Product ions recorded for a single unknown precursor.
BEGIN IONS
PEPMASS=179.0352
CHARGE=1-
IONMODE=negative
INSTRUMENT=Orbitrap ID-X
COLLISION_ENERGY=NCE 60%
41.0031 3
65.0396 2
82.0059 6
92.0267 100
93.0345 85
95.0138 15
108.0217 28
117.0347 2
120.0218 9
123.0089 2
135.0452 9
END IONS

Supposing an [M-H]- ion, M works out to 179.0352 + 1.0073 = 180.0425 Da.
Exam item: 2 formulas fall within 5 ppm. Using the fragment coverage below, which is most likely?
C9H8O4 +1.2 ppm, 100%
C7H10F2OS +2.4 ppm, 74%
m/z 108.0217 cannot arise from C7H10F2OS, but from C9H8O4 it is readily C6H4O2-.
The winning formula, C9H8O4, shows a +1.2 ppm deviation and RDBE 6.
Main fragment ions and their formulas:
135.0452 C8H7O2-, loss of carbon dioxide (CO2)
120.0218 C7H4O2-, loss of C2H3O2
108.0217 C6H4O2-, loss of C3H3O2
93.0345 C6H5O-, loss of C3H2O3
92.0267 C6H4O-, loss of C3H3O3
Any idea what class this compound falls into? Carbonyl compounds
Which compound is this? 5-Acetylsalicylic acid, C9H8O4, SMILES CC(=O)c1ccc(O)c(C(=O)O)c1.
